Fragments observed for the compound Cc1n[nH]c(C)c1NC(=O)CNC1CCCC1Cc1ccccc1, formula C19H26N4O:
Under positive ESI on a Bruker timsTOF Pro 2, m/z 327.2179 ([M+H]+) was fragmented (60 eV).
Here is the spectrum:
small (≤ 5 %) | 78.0345 [C5H4N+]	79.0545 [C6H7+]	122.0728 [C6H8N3+]	124.0874 [C6H10N3+]
medium (5–30 %) | 112.0877 [C5H10N3+]	115.0550 [C9H7+]	117.0706 [C9H9+]
large (> 30 %) | 91.0549 [C7H7+]	95.0610 [C5H7N2+]
